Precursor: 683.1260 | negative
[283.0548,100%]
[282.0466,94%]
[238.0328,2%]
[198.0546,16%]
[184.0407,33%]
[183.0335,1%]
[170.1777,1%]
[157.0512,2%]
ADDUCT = [2M-H]-
FORMULA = C17H14N2O4S
FRAGMENTS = 283.0548 C15H11N2O2S-; 184.0407 C11H6NO2-
NAME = 2-{[4-(4-methyl-1,3-thiazole-5-amido)naphthalen-1-yl]oxy}acetic acid
SMILES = Cc1ncsc1C(=O)Nc1ccc(OCC(=O)O)c2ccccc12
INSTRUMENT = Bruker timsTOF Pro 2
COLLISION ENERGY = 60 eV
CCS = 246.2
